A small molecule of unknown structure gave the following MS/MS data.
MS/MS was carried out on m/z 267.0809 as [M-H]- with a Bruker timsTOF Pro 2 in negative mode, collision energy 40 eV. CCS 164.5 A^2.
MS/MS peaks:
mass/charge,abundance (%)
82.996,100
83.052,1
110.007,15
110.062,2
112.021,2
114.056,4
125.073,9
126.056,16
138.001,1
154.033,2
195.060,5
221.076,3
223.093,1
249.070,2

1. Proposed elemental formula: C12H16N2O3S
2. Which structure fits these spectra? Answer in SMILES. O=C(CN1CCCC1C(=O)O)NCc1cccs1
